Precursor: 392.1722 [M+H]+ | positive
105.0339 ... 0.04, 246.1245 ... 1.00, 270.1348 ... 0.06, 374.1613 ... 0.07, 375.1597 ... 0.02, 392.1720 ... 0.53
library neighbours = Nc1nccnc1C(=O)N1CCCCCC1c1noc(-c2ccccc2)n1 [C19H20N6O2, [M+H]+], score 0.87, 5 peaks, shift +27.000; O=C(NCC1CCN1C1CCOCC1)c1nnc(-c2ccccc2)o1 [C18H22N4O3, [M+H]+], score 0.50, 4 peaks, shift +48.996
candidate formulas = C21H21N5O3 (+1.2 ppm), C15H27Cl2N7O (-1.3 ppm), C14H28ClF2N3O5 (-9.3 ppm), C12H31Cl2N7OS (-9.9 ppm); 98 CHNOPSFCl formulas within 10 ppm
formula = C21H21N5O3
groups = amide; benzene ring; pyridine
smiles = c1ccccc1-c1nc(C2CCCCCN2C(=O)c2ccc(C(N)=O)cn2)no1
name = 6-[2-(5-phenyl-1,2,4-oxadiazol-3-yl)azepane-1-carbonyl]pyridine-3-carboxamide
instrument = Bruker timsTOF Pro 2
collision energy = 20 eV
ccs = 197.0
